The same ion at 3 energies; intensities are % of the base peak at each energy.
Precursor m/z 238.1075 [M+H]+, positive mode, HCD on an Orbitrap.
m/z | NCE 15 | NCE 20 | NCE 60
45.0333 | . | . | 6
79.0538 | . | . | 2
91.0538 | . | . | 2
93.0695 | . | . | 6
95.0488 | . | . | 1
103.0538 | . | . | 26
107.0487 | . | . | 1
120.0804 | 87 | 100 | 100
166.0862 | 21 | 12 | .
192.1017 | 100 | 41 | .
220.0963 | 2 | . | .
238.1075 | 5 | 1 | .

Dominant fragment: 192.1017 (C11H14NO2+) at low energy, 120.0804 (C8H10N+) at high energy.
- Write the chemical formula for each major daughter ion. 192.1017 C11H14NO2+, 166.0862 C9H12NO2+, 120.0804 C8H10N+, 103.0538 C8H7+
- Deduce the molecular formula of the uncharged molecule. C12H15NO4
- How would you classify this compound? Carboxylic acids and derivatives
- Pathway, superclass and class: Amino acids and Peptides / Small peptides / Dipeptides
- Structure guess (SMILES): CC(O)C(=O)NC(Cc1ccccc1)C(=O)O
- What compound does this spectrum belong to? N-lactoyl-phenylalanine
